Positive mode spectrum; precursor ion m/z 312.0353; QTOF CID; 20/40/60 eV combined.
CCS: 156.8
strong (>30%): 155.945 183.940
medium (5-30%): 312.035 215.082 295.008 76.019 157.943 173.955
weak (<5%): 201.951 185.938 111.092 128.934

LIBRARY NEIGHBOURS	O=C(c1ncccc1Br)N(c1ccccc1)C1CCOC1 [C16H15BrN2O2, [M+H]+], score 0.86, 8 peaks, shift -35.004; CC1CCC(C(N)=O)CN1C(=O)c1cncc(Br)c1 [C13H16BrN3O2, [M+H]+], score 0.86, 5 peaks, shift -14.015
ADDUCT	[M+H]+
FORMULA	C12H14BrN3O2
FRAGMENTS	295.008 C12H12BrN2O2+; 215.082 C12H11N2O2+; 183.940 C6H3BrNO+; 155.945 C5H3BrN+; 76.019 C5H2N+
NEUTRAL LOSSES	H3N (ammonia) to 295.008
RDBE	7
SMILES	CC1CN(C(=O)c2ncccc2Br)CC1C(N)=O
